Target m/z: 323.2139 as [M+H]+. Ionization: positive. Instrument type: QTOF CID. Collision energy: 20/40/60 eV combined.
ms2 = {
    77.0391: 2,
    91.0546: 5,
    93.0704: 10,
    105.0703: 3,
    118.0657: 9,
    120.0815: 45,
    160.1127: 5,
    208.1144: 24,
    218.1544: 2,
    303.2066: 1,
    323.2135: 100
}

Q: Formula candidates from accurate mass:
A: C15H28F2N2O3 (-0.5 ppm), C20H31ClO (+0.9 ppm), C18H27FN2O2 (+3.0 ppm), C11H24F2N8O (+7.8 ppm); 18 CHNOPSFCl formulas within 10 ppm
Q: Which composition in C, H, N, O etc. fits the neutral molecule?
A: C18H27FN2O2
Q: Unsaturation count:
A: 6
Q: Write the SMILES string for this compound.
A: C1C(C)OC(C)CN1Cc1ccccc1CNC(=O)C(C)(C)F
